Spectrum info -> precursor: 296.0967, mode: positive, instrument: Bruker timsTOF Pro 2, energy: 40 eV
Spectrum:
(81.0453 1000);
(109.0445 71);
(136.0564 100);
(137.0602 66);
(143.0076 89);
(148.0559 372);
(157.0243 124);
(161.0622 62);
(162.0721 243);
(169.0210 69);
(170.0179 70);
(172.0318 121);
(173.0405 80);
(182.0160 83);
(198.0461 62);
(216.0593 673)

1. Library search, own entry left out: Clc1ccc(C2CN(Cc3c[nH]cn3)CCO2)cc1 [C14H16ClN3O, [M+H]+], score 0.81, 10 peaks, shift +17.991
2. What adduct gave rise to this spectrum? [M+H]+
3. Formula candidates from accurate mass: C14H15ClFN3O (+2.2 ppm), C13H15FN3O2P (+2.8 ppm), C7H17F3N3O4P (-4.9 ppm); 37 CHNOPSFCl formulas within 10 ppm
4. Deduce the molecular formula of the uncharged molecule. C14H15ClFN3O
5. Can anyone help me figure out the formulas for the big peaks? 216.0593 C10H12ClFNO+, 148.0559 C9H7FN+, 81.0453 C4H5N2+
6. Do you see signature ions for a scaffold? 109.0445 = fluorobenzyl
7. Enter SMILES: N1(Cc2c[nH]cn2)CCOC(c2ccc(F)cc2Cl)C1
